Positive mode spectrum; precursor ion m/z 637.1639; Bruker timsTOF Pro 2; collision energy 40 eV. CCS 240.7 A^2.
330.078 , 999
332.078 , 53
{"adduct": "[2M+Na]+", "neutral_mass": "307.0878", "formula": "C15H17NO4S", "precursor_ion": "C30H34N2NaO8S2+"}
